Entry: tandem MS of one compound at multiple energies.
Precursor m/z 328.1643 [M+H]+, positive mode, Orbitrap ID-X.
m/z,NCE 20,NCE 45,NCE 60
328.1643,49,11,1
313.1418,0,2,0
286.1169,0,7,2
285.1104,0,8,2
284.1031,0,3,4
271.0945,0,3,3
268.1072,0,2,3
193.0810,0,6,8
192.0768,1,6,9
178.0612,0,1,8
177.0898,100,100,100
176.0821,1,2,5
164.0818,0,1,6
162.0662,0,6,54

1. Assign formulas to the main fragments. 177.0898 C9H11N3O+; 162.0662 C8H8N3O+
2. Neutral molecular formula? C18H21N3O3
3. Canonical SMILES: CCCOc1cccc(Oc2cc3c(cc2N)n(C)c(=O)n3C)c1
